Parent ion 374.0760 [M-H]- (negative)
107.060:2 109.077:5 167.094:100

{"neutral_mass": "375.0824", "formula": "C16H17N5O2S2", "fragments": "167.094 C7H11N4O-", "smiles": "O=C(Cc1csc(-c2cccs2)n1)N1CCC(c2nc(=O)[nH][nH]2)CC1", "name": "5-(1-{2-[2-(thiophen-2-yl)-1,3-thiazol-4-yl]acetyl}piperidin-4-yl)-2,3-dihydro-1H-1,2,4-triazol-3-one", "instrument": "Bruker timsTOF Pro 2", "collision_energy": "60 eV", "ccs": "188.5"}
